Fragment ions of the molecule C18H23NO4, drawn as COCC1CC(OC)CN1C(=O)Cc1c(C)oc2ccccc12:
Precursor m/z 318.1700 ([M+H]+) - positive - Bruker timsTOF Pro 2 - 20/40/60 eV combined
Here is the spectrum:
80.051 2 C5H6N+
82.066 11 C5H8N+
91.055 7 C7H7+
114.092 27 C6H12NO+
115.055 17 C9H7+
117.071 7 C9H9+
127.055 3 C10H7+
145.066 100 C10H9O+
146.118 25 C7H16NO2+
286.145 96 C17H20NO3+
318.170 51 C18H24NO4+
Collision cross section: 171.1
